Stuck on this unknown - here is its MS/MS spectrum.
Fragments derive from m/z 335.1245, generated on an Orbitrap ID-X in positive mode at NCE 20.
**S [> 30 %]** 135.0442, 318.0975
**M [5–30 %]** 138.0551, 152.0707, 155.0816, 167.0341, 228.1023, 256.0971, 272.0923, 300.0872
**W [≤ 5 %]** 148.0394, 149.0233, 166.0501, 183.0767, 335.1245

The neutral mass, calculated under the [M+H]+ assumption, is 335.1245 - 1.0073 = 334.1172 Da.
Considering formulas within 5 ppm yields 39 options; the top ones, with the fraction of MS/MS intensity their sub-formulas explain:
C13H19FN2O7 -1.2 ppm, 64%
C17H14N6O2 -1.8 ppm, 69%
C16H18N2O6 +2.2 ppm, 95%
C14H20F2N2O3S +2.9 ppm, 92%
C11H19ClN6O4 +4.8 ppm, 72%
Highest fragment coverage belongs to C16H18N2O6, which deviates by +2.2 ppm and has RDBE 9.
Main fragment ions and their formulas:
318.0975 C16H16NO6+, loss of ammonia (H3N)
300.0872 C16H14NO5+, loss of H5NO
272.0923 C15H14NO4+, loss of CH5NO2
256.0971 C15H14NO3+, loss of CH5NO3
228.1023 C14H14NO2+, loss of C2H5NO4
155.0816 C7H11N2O2+, loss of C9H8O4
152.0707 C8H10NO2+, loss of C8H9NO4
138.0551 C7H8NO2+, loss of C9H11NO4
135.0442 C8H7O2+, loss of C8H12N2O4; methylenedioxybenzyl or methoxybenzoyl
Suggested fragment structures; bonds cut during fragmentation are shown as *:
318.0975 *C1(C(=O)O)CC(NC(=O)c2cccc(OC)c2)C2C(C(=O)O)C21
152.0707 *NC(=O)c1cccc(OC)c1
135.0442 *C(=O)c1cccc(OC)c1
Taken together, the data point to (1S,2S,4S,5R,6S)-2-amino-4-((3-methoxybenzene-1-carbonyl)amino)bicyclo(3.1.0)hexane-2,6-dicarboxylic acid (C16H18N2O6; COc1cccc(C(=O)NC2CC(N)(C(=O)O)C3C(C(=O)O)C23)c1).
What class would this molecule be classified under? Organic acids and derivatives > Carboxylic acids and derivatives > Amino acids, peptides, and analogues
